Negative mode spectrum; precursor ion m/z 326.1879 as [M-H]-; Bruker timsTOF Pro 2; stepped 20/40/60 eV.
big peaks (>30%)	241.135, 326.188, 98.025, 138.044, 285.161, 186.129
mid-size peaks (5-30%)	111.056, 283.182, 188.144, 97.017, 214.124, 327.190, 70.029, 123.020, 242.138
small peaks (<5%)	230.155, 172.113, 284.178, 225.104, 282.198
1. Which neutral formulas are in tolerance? C19H25N3O2 (+1.5 ppm), C9H23F2N9O2 (+2.7 ppm), C16H29ClF3N (+3.4 ppm), C9H26FN9OS (-4.1 ppm), C18H30ClNO2 (-4.1 ppm); 27 CHNOPSFCl formulas within 10 ppm
2. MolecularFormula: C19H25N3O2
3. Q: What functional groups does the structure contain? urea, benzene ring
4. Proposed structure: Cc1noc(C)c1NC(=O)N1CCc2ccc(C(C)(C)C)cc2C1
